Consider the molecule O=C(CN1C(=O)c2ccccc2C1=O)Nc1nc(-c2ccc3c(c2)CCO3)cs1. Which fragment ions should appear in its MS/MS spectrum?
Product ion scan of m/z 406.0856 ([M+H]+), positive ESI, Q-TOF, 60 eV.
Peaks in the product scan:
LARGE (over 30%): m/z 160.040
MEDIUM (5 to 30%): m/z 77.039 / 105.034 / 130.029 / 133.029 / 134.024 / 144.058 / 149.043 / 177.038 / 192.048 / 219.059
SMALL (up to 5%): m/z 133.066
